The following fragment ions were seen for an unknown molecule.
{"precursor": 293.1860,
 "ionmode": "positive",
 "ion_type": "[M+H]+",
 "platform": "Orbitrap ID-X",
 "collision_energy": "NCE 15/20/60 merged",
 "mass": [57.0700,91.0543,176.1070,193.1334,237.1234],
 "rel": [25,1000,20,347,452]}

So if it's [M+H]+, the molecule itself is 293.1860 - 1.0073 = 292.1787 Da.
Tolerance 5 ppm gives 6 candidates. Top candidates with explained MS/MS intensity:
C16H24N2O3 +0.1 ppm, 100%
C14H26F2N2S +0.8 ppm, 26%
C9H24N8OS -2.2 ppm, 26%
C11H25ClN6O +3.0 ppm, 26%
C10H25N6O2P +3.6 ppm, 46%
Going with C16H24N2O3 here - most fragments fit it, +0.1 ppm off, RDBE 6.
Formulas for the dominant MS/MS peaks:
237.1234 C12H17N2O3+, loss of butene (C4H8)
193.1334 C11H17N2O+, loss of C5H8O2 (Boc group as isobutene + CO2)
91.0543 C7H7+, loss of C9H18N2O3; benzyl/tropylium
The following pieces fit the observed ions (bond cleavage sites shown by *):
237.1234 *OC(=O)N1CC(O)C(NCc2ccccc2)C1
193.1334 *N1CC(O)C(NCc2ccccc2)C1
91.0543 *Cc1ccccc1
Our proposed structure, CC(C)(C)OC(=O)N1CC(O)C(NCc2ccccc2)C1, matches the formula C16H24N2O3.
